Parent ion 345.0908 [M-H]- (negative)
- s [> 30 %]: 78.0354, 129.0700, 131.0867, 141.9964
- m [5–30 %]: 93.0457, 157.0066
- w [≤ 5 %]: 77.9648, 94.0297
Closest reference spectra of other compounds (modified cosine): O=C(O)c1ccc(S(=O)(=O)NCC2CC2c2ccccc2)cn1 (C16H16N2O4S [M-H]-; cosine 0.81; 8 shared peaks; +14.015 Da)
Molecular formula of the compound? C17H18N2O4S
Assign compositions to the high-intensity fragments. 157.0066 C5H5N2O2S-; 141.9964 C5H4NO2S-; 131.0867 C10H11-; 129.0700 C10H9-; 78.0354 C5H4N-
Substructure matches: carboxylic acid; sulfonamide; benzene ring; pyridine; pyrrolidine
Compound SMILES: Cc1cccc(C2CN(S(=O)(=O)c3cccnc3)CC2C(=O)O)c1
Which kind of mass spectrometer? Bruker timsTOF Pro 2
CE: 60 eV
CCS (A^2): 180.7
